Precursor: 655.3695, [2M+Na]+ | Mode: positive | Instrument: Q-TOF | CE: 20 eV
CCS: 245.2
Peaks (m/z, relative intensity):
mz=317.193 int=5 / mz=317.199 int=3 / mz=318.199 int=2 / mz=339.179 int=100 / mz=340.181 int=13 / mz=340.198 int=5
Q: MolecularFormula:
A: C17H24N4O2
Q: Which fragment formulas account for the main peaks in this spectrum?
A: 339.179 C17H24N4NaO2+
